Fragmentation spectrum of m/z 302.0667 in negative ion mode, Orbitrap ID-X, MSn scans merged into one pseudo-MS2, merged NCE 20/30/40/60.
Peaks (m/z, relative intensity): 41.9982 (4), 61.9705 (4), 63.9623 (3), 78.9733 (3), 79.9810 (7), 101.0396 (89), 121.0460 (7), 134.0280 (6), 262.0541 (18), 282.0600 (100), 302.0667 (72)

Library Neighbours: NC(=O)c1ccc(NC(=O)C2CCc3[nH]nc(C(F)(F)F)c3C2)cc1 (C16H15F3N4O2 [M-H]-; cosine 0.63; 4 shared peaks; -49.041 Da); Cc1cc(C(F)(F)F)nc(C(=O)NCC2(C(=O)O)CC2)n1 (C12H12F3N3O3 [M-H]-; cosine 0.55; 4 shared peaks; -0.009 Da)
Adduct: [M-H]-
Candidate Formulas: C13H15F2NO3S (-0.3 ppm), C15H13NO6 (-1.0 ppm), C11H9F4N5O (-1.1 ppm); 25 CHNOPSFCl formulas within 5 ppm
Formula: C13H15F2NO3S
Fragments: 282.0600 C13H13FNO3S-; 262.0541 C13H12NO3S-; 101.0396 C8H5-
Neutral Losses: FH (hydrogen fluoride) to 282.0600
Smiles: C(=O)(NS(=O)(=O)C1(C)CC1)C(F)(F)Cc1ccccc1
